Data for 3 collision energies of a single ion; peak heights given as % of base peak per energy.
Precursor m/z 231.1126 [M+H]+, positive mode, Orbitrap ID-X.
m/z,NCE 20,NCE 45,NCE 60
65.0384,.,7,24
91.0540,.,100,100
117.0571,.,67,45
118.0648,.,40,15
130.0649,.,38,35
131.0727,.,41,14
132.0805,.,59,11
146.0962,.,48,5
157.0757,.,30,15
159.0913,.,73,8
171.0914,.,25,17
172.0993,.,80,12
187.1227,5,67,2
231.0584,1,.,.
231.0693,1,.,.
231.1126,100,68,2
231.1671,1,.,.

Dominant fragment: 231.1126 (C13H15N2O2+) at low energy, 91.0540 (C7H7+) at high energy.
Which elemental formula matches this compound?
C13H14N2O2
Give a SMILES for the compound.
CCc1c(C(=O)O)cnn1-c1ccccc1C
